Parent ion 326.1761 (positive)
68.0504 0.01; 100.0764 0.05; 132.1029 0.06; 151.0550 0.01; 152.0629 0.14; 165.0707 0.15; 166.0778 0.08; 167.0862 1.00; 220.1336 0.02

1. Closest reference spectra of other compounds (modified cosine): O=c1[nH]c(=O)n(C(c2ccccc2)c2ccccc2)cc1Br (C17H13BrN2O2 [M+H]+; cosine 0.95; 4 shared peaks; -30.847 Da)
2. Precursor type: [M+H]+
3. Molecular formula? C20H23NO3
4. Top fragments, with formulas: 167.0862 C13H11+, 166.0778 C13H10+, 165.0707 C13H9+, 132.1029 C6H14NO2+, 100.0764 C5H10NO+
5. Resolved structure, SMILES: COC1CN(C(=O)C(c2ccccc2)c2ccccc2)CC1OC
6. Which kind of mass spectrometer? Bruker timsTOF Pro 2
7. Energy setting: 40 eV
8. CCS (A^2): 177.0
